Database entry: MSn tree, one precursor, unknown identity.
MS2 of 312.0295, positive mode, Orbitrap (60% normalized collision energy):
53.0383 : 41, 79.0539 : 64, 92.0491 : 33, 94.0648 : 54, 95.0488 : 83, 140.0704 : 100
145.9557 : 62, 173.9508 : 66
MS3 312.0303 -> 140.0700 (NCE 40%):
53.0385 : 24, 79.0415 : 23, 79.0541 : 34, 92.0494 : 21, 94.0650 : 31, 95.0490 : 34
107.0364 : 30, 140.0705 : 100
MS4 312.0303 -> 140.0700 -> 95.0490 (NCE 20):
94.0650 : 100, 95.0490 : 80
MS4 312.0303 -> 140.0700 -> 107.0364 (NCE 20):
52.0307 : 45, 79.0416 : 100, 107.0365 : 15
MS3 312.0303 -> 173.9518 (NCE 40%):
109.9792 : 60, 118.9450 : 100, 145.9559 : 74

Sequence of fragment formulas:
C13H12Cl2N3O2+ -(C7H10N2O)-> C6H2Cl2NO+
Adduct: [M+H]+
Formula: C13H11Cl2N3O2
Smiles: COc1cccc(CNC(=O)c2c(Cl)cncc2Cl)n1
